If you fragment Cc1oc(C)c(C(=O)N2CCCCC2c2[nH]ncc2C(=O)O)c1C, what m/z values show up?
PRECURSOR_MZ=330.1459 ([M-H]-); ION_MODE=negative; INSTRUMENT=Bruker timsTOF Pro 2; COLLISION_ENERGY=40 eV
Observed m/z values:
- abundant: 117.047 [C7H5N2-] 133.077 [C8H9N2-] 152.072 [C8H10NO2-]
- less abundant: 80.037 107.049 [C7H7O-] 109.065 [C7H9O-] 121.077 [C7H9N2-] 176.083 [C9H10N3O-] 286.156 [C16H20N3O2-]
- low abundance: 81.046 [C4H5N2-] 106.053 [C6H6N2-] 150.104 [C8H12N3-]
Collision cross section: 175.1
